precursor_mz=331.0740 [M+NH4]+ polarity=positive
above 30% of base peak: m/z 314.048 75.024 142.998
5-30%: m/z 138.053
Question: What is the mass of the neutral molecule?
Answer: 313.0396
Question: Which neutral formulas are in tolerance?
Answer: C14H13F2NOS2 (-1.6 ppm), C11H11F4NO3S (+1.9 ppm), C8H13ClFN5O3S (-3.2 ppm), C11H17ClFNO2S2 (+9.1 ppm), C10H17FNO3PS2 (+9.7 ppm); 65 CHNOPSFCl formulas within 10 ppm
Question: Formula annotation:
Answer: C11H11F4NO3S
Question: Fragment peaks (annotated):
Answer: 314.048 C11H12F4NO3S+; 138.053 C5H7F3N+
Question: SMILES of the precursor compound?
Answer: O=S(=O)(NC1(C(F)(F)F)CCOC1)c1ccccc1F
Question: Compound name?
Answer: 2-fluoro-N-[3-(trifluoromethyl)oxolan-3-yl]benzene-1-sulfonamide
Question: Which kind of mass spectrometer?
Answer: Bruker timsTOF Pro 2
Question: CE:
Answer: stepped 20/40/60 eV
Question: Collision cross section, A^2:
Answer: 164.0
